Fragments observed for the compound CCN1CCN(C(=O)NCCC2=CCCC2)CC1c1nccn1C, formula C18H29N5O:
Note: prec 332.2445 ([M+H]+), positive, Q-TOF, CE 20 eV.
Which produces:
mz = 83.0605 y = 54 ion = C4H7N2+ / mz = 113.1077 y = 30 ion = C6H13N2+ / mz = 156.1136 y = 13 ion = C7H14N3O+ / mz = 168.1136 y = 10 ion = C8H14N3O+ / mz = 195.1611 y = 100 ion = C10H19N4+ / mz = 221.1401 y = 6 ion = C11H17N4O+ / mz = 250.1920 y = 90 ion = C14H24N3O+ / mz = 332.2445 y = 71 ion = C18H30N5O+
CCS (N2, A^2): 181.2
